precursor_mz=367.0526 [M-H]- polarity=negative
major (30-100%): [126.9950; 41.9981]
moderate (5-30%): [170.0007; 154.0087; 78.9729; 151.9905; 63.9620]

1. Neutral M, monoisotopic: 368.0598
2. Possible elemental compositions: C16H17ClN2O4S (+0.3 ppm), C14H19ClF2N2OS2 (+0.9 ppm), C9H17ClN8O2S2 (-1.5 ppm), C11H20ClF3N2O2S2 (-2.2 ppm), C21H14ClFO3 (-4.5 ppm); 86 CHNOPSFCl formulas within 5 ppm
3. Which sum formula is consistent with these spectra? C16H17ClN2O4S
4. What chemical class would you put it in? Benzenoids > Benzene and substituted derivatives > Benzenesulfonamides
5. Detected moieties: amide; methoxy; sulfonamide; benzene ring; aryl chloride
6. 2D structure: COc1ccc(Cl)cc1C(=O)NCCc1ccc(S(N)(=O)=O)cc1
7. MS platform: Orbitrap ID-X
8. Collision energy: NCE 60
